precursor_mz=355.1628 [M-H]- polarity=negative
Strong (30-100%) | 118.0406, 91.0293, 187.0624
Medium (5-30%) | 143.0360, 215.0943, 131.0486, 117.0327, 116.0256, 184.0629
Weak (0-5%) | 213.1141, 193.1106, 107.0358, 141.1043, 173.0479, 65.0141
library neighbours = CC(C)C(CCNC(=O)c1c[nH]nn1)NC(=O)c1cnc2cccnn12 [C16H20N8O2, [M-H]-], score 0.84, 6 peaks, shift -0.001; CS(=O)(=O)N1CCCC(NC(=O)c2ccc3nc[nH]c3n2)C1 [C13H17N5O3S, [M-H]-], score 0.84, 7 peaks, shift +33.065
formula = C16H20N8O2
precursor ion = C16H19N8O2-
rdbe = 11
groups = amide, imidazole
smiles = CC(C)(C)C(CNC(=O)c1c[nH]nn1)NC(=O)c1cnc2cccnn12
instrument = Bruker timsTOF Pro 2
collision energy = 60 eV
ccs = 183.9
